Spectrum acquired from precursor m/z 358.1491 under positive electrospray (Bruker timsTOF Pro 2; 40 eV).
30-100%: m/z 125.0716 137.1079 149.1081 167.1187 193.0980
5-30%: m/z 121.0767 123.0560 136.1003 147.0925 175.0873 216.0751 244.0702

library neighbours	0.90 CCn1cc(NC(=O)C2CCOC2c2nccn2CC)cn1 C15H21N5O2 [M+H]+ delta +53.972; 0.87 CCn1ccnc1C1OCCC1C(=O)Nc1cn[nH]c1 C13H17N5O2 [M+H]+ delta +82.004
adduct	[M+H]+
formula	C15H18F3N5O2
groups	amide, imidazole, pyrazole, trifluoromethyl
smiles	CCn1ccnc1C1OCCC1C(=O)Nc1cnn(CC(F)(F)F)c1
